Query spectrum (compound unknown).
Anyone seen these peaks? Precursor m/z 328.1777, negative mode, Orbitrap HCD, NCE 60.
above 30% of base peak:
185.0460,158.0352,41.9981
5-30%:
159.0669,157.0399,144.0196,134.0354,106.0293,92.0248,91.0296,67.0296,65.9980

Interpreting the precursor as [M-H]- gives M = 328.1777 + 1.0073, i.e. 329.1850 Da.
Tolerance 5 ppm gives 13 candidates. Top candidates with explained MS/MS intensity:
C17H23N5O2 -0.6 ppm, 100%
C17H31NOS2 +0.8 ppm, 24%
C12H24ClN9 +2.0 ppm, 31%
C16H27NO6 +3.5 ppm, 24%
C14H24FN5O3 -4.1 ppm, 41%
Result: C17H23N5O2 explains the most MS/MS signal at -0.6 ppm, RDBE 9.
MS2 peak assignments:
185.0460 C9H5N4O-, loss of C8H17NO
159.0669 C8H7N4-, loss of C9H15NO2
157.0399 C9H5N2O-, loss of C8H17N3O
134.0354 C6H4N3O-, loss of C11H18N2O
106.0293 C6H4NO-, loss of C11H18N4O
91.0296 C5H3N2-, loss of C12H19N3O2
67.0296 C3H3N2-, loss of C14H19N3O2
65.9980 C3NO-, loss of C14H22N4O
41.9981 CNO-, loss of C16H22N4O; cyanate
For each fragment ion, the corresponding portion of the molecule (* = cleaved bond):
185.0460 *C(=O)Nc1ccc(-n2cccn2)nc1
159.0669 *Nc1ccc(-n2cccn2)nc1
91.0296 *Nc1ccc(*)nc1
67.0296 *n1cccn1
Formula C17H23N5O2 - structure COCC1(C)CCN(C(=O)Nc2ccc(-n3cccn3)nc2)CC1.
